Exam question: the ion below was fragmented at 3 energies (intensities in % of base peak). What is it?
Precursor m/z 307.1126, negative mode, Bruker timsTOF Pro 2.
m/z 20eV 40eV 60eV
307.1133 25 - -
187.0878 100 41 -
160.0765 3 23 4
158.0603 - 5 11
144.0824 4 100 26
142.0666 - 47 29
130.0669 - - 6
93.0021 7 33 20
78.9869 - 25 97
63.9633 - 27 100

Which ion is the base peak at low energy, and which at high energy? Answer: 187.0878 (C11H11N2O-) and 63.9633 (O2S-), respectively.
- In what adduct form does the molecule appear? [M-H]-
- List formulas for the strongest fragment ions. 187.0878 C11H11N2O-, 160.0765 C10H10NO-, 158.0603 C10H8NO-, 144.0824 C10H10N-, 142.0666 C10H8N-, 93.0021 C2H5O2S-, 78.9869 CH3O2S-, 63.9633 O2S-
- Composition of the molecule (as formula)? C15H20N2O3S
- Proposed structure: CCS(=O)(=O)CCNC(=O)Cc1c[nH]c2cc(C)ccc12
